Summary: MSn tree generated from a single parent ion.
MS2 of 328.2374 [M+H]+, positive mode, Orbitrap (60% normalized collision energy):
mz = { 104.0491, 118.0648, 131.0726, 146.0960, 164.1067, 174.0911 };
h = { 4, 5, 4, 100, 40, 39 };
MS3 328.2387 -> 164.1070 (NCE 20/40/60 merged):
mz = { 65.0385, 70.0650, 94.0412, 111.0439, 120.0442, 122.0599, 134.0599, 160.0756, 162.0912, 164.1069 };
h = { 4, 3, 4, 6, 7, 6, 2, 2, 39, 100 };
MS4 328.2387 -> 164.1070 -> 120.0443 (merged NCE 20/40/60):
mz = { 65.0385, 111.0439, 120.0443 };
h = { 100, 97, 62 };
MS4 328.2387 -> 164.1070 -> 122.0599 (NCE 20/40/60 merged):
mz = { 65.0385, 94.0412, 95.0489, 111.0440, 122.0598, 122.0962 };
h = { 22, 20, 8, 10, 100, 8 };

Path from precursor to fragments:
C20H30N3O+ -(C10H16N2)-> C10H14NO+ -(C3H8)-> C7H6NO+
C20H30N3O+ -(C10H16N2)-> C10H14NO+ -(C3H6)-> C7H8NO+
formula	C20H29N3O
smiles	O=C(c1cccc(N2CCCC2)c1)N1CCCC(C2CCNC2)C1
